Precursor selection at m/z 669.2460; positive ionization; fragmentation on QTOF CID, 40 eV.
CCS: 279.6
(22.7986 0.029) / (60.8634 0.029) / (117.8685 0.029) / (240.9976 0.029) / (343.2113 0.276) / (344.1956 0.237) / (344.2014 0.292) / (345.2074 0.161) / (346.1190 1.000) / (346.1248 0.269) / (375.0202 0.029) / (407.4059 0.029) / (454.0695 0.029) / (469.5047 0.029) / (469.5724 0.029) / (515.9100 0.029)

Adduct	[2M+Na]+
Formula	C17H22ClNO3
